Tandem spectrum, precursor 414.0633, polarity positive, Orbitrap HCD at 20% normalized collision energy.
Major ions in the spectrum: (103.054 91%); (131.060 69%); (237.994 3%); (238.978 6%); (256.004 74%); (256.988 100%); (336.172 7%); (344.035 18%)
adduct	[M+H]+
formula	C18H13Cl2N7O
name	rel-1-(2,4-dichlorophenyl)-N-[(R)-phenyl(1H-1,2,3,4-tetrazol-5-yl)methyl]-1H-pyrazole-3-carboxamide
smiles	O=C(NC(c1ccccc1)c1nn[nH]n1)c1ccn(-c2ccc(Cl)cc2Cl)n1
